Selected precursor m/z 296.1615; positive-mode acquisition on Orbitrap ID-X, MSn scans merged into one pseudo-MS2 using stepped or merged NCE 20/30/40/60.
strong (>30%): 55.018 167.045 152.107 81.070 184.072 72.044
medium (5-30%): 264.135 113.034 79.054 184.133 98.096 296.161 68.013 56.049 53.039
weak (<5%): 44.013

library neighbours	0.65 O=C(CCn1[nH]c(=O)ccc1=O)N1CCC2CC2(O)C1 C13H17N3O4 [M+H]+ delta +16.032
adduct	[M+H]+
neutral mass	295.1532
candidate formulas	C11H22FN3O5 (-0.4 ppm), C7H18F5N7 (-0.5 ppm), C14H21N3O4 (+3.4 ppm), C12H23F2N3OS (+4.2 ppm); 11 CHNOPSFCl formulas within 5 ppm
formula	C14H21N3O4
rdbe	6
smiles	C(Cn1cc[nH]c(=O)c1=O)C(=O)NC1CCCC(OC)C1
